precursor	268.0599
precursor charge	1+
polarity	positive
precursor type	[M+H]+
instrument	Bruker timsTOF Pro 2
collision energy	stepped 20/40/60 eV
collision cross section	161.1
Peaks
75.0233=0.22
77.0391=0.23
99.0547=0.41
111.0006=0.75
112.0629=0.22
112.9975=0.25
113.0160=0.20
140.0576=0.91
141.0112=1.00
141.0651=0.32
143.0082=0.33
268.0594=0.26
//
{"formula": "C10H10ClN5O2", "smiles": "Cn1nnc(NC(=O)COc2ccc(Cl)cc2)n1"}
